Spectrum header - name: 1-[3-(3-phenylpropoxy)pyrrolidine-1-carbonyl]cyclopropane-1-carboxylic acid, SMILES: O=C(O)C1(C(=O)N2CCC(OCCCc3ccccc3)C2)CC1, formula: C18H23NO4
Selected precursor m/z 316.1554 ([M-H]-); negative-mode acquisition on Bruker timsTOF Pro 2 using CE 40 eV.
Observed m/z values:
MZ=77.040|INT=5
MZ=98.061|INT=15
MZ=103.056|INT=5
MZ=115.055|INT=13
MZ=126.056|INT=16
MZ=131.050|INT=32
MZ=133.066|INT=100
MZ=135.082|INT=4
MZ=136.077|INT=4
Ion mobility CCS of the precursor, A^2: 256.8
